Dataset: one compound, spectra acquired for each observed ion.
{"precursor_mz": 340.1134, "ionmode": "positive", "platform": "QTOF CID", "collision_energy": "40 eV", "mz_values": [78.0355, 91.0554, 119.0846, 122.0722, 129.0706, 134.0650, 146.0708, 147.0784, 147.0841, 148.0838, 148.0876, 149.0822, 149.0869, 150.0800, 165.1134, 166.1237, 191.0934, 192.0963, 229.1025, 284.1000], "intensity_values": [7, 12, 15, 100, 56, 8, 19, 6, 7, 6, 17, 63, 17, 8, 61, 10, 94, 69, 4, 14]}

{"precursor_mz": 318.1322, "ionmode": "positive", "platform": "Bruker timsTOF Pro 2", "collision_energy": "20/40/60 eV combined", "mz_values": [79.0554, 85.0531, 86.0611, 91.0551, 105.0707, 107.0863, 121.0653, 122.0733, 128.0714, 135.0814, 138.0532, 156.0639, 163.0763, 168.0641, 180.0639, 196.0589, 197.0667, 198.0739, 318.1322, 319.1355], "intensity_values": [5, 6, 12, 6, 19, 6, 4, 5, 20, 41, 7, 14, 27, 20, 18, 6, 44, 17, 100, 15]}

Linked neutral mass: 317.1242 from 340.1134 as [M+Na]+; 317.1249 from 318.1322 as [M+H]+
Q: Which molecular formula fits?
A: C15H18F3NO3
Q: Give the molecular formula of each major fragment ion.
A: from the [M+Na]+ precursor, 191.0934 C11H13NO2+; 122.0722 C8H10O+; 119.0846 C9H11+
Q: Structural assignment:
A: Cc1cccc(C)c1OCC(=O)N1CCC(O)(C(F)(F)F)C1
